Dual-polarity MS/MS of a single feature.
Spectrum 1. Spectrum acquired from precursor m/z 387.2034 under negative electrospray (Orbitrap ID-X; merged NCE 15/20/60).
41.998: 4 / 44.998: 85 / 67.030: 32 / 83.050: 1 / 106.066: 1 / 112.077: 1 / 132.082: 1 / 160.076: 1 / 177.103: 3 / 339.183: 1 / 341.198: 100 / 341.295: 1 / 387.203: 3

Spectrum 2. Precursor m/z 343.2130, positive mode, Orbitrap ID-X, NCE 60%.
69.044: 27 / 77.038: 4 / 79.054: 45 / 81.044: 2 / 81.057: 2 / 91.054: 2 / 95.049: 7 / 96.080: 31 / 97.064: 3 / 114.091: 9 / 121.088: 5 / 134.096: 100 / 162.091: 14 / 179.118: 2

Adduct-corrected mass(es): 342.2052 from 387.2034 as [M+HCOO]-, 342.2057 from 343.2130 as [M+H]+.
- Deduce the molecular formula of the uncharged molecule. C19H26N4O2
- Assign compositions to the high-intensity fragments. from the [M+HCOO]- precursor, 341.198 C19H25N4O2-, 67.030 C3H3N2-, 41.998 CNO-
- 2D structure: Cc1cc(CCC(=O)NC2CC(Cn3cccn3)CC2O)cc(C)n1
